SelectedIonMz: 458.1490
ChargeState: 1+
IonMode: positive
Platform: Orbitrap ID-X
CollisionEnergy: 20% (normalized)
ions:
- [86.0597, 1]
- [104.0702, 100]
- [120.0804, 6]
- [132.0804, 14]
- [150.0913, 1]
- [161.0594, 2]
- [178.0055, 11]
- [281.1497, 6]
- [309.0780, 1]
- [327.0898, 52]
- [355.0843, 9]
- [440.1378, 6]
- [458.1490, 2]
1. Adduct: [M+H]+
2. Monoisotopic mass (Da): 457.1404
3. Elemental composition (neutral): C23H24ClN3O5
4. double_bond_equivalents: 13
5. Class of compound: Organoheterocyclic compounds > Indoles and derivatives > Indolecarboxylic acids and derivatives
6. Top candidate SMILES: O=C(NC(Cc1ccccc1)C(O)C(=O)N1CC(O)C(O)C1)c1cc2cc(Cl)ccc2[nH]1
7. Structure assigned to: Ingliforib
